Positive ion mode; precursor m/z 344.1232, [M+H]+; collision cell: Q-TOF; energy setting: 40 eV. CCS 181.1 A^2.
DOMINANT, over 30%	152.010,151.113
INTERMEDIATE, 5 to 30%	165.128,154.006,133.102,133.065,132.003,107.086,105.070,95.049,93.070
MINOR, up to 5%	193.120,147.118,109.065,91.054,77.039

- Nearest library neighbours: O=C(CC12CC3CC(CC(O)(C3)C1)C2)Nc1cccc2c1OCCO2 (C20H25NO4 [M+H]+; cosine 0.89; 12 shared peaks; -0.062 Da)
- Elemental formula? C15H19F2N3O2S
- SMILES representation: O=C(CC12CC3CC(CC(O)(C3)C1)C2)Nc1nnc(C(F)F)s1
